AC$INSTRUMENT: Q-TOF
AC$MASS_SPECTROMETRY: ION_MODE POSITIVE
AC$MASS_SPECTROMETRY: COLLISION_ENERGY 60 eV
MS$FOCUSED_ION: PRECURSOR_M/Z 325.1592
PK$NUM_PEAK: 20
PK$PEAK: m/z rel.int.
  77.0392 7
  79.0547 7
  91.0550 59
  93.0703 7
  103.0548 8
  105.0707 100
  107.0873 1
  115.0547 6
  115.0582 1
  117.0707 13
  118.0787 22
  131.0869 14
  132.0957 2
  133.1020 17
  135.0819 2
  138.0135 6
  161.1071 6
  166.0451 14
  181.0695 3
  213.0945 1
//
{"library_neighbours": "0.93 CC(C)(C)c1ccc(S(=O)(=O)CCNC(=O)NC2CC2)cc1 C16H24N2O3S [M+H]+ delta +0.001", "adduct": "[M+H]+", "candidate_formulas": "C16H24N2O3S (+3.6 ppm), C11H25ClN6OS (+6.2 ppm), C9H18F6N6 (+6.8 ppm), C13H20N6O4 (-8.3 ppm); 39 CHNOPSFCl formulas within 10 ppm", "formula": "C16H24N2O3S", "fragments": "166.0451 C9H10OS+, 133.1020 C10H13+, 131.0869 C10H11+, 118.0787 C9H10+, 117.0707 C9H9+", "smiles": "C=CCNC(=O)NCCS(=O)(=O)c1ccc(C(C)(C)C)cc1"}
